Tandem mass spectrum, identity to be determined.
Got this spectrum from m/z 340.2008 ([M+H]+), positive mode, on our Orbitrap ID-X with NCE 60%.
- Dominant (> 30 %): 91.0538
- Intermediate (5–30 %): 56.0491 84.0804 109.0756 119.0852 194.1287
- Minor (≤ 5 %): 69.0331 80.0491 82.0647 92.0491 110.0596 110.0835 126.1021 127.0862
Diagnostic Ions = 91.0538 = benzyl/tropylium; 84.0804 = tetrahydropyridinium (piperidine type)
Formula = C20H25N3O2
Rdbe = 10
Smiles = CCC(C(=O)N1CCC(c2nnc(C3CC3)o2)CC1)c1ccccc1
